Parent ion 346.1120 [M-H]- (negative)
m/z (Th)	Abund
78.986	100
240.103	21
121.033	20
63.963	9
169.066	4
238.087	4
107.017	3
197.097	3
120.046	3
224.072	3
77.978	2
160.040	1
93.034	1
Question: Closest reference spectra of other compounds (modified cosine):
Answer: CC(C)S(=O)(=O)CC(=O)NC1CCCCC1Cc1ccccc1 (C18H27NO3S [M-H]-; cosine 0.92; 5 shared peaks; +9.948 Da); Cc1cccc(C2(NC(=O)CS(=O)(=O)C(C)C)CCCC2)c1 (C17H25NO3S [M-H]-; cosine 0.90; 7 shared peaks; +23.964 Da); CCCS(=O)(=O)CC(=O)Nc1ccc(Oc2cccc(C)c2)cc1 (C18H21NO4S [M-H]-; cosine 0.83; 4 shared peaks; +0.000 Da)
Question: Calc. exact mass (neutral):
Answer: 347.1191
Question: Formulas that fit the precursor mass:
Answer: C18H21NO4S (+0.4 ppm), C9H22ClN5O7 (-4.3 ppm), C10H17F4N5O4 (-6.9 ppm), C13H19ClFN5O3 (+9.3 ppm); 69 CHNOPSFCl formulas within 10 ppm
Question: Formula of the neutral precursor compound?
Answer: C18H21NO4S
Question: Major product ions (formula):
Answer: 240.103 C15H14NO2-; 121.033 C4H9O2S-; 78.986 CH3O2S-
Question: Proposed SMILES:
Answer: CC(C)S(=O)(=O)CC(=O)NCc1ccc(Oc2ccccc2)cc1
Question: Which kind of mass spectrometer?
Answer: Bruker timsTOF Pro 2
Question: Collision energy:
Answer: 40 eV
Question: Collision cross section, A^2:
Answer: 191.5
